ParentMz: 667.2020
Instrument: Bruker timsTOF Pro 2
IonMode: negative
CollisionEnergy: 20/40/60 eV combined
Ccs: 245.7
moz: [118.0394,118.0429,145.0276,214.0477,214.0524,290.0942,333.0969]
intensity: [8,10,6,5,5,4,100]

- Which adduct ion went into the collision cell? [2M-H]-
- What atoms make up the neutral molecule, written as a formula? C16H13F3N4O
- Structure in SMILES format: c1c(C(=O)NC(C)c2cccc(C(F)(F)F)c2)ccc2nncn12
